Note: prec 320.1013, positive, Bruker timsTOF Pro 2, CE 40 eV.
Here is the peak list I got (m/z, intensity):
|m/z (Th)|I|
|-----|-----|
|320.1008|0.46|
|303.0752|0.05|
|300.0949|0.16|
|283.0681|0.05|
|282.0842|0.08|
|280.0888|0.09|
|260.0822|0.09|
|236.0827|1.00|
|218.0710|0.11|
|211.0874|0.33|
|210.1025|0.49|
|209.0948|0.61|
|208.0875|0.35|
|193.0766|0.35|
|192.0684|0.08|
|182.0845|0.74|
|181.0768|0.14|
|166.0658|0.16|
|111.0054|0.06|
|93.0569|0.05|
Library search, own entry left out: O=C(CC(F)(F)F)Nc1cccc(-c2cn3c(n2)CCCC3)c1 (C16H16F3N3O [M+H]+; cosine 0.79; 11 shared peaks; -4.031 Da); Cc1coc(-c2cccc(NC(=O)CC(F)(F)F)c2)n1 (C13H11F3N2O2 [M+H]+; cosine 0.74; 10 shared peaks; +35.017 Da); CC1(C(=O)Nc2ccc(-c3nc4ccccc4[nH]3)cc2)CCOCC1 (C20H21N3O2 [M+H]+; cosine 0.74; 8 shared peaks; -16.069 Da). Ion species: [M+H]+. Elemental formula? C16H12F3N3O. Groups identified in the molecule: amide; benzene ring; pyrazole; trifluoromethyl. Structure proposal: O=C(CC(F)(F)F)Nc1ccc(-n2ncc3ccccc32)cc1.
